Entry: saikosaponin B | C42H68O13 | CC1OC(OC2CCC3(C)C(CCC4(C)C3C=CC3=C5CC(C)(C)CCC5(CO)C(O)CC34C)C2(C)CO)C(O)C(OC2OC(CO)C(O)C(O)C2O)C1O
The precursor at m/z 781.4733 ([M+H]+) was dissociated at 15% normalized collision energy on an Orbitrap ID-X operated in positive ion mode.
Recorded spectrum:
strong (>30%): 437.3413 [C30H45O2+] 455.3519 [C30H47O3+]
medium (5-30%): 407.3308 [C29H43O+] 419.3310 [C30H43O+]
weak (<5%): 75.0437 [C3H7O2+] 145.0491 [C6H9O4+] 163.0595 [C6H11O5+] 241.1950 [C18H25+] 273.0972 [C12H17O7+] 397.3099 [C27H41O2+] 425.3401 [C29H45O2+] 583.3972 [C36H55O6+] 601.4088 [C36H57O7+]
